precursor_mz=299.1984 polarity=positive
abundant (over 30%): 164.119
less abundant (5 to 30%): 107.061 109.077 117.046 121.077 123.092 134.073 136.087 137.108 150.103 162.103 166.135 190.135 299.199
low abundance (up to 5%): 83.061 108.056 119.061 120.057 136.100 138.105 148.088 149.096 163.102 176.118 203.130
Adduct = [M+H]+
Formula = C16H22N6
Smiles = CCc1nc(C)cc(N2CCN(c3ccc(N)nc3)CC2)n1
Instrument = Bruker timsTOF Pro 2
Collision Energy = 40 eV
Ccs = 180.0
